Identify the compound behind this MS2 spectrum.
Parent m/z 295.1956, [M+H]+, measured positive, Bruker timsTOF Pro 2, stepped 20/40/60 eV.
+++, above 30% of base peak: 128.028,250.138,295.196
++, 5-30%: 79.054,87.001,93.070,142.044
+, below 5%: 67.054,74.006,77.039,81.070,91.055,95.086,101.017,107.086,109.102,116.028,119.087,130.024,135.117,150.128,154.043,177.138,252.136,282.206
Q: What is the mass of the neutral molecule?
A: 294.1878
Q: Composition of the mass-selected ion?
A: C15H27N4S+
Q: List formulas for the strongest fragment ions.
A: 250.138 C13H20N3S+, 142.044 C5H8N3S+, 128.028 C4H6N3S+
Q: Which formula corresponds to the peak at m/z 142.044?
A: C5H8N3S+
Q: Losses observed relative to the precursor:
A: C2H7N (dimethylamine or ethylamine) to 250.138
Q: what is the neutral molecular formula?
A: C15H26N4S
Q: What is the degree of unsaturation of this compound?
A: 5
Q: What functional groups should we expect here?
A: tertiary amine, aniline nitrogen, piperidine
Q: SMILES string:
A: Cc1nsc(N2CCC3(CCC(N(C)C)CC3)CC2)n1
